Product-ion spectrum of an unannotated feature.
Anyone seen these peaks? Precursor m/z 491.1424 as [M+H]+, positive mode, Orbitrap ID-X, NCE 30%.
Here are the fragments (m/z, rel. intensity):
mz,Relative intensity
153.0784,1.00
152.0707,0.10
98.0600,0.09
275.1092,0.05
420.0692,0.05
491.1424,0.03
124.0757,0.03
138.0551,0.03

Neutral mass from [M+H]+: 491.1424 - 1.0073 = 490.1351 Da.
Only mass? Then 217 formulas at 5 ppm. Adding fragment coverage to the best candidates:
C30H22N2O3S 0.0 ppm, 100%
C24H21F3N2O6 -0.1 ppm, 100%
C19H27N2O11P -0.3 ppm, 100%
C22H18N8O6 +0.4 ppm, 100%
C22H26N4O5S2 +1.3 ppm, 100%
The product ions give C22H26N4O5S2 and C22H18N8O6 the same support; formula: C22H26N4O5S2 (+1.3 ppm, RDBE 12).
Assigned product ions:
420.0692 C18H18N3O5S2+, loss of pyrrolidine (C4H9N)
153.0784 C8H11NO2+, loss of C14H16N3O3S2
152.0707 C8H10NO2+, loss of C14H17N3O3S2
98.0600 C5H8NO+, loss of C17H19N3O4S2
ID: COc1ccc(NS(=O)(=O)c2cc(-c3nc(C)c(C(=O)N4CCCC4)s3)n(C)c2)c(OC)c1  FORMULA: C22H26N4O5S2
Class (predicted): Benzenoids > Benzene and substituted derivatives > Sulfanilides
